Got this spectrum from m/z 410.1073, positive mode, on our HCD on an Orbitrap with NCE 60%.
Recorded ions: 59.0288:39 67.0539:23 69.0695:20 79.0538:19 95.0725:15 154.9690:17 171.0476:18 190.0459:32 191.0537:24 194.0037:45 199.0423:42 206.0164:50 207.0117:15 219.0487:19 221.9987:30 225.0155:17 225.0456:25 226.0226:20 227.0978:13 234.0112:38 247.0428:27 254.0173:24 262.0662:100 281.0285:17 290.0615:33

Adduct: [M+H]+
Neutral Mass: 409.1005
Precursor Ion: C19H19ClF2N3O3+
Fragments: 69.0695 C5H9+; 67.0539 C5H7+; 59.0288 C3H4F+
Formula: C19H18ClF2N3O3
Rdbe: 11
Class: Organoheterocyclic compounds > Quinolines and derivatives > Quinoline carboxylic acids
Groups: carboxylic acid, primary amine, aniline nitrogen, benzene ring, pyridine, pyrrolidine, aryl fluoride
Smiles: c1c(F)c(N2CC(N)C3(CC3)C2)c(Cl)c2c1c(=O)c(C(=O)O)cn2C1CC1F
Name: Sitafloxacin
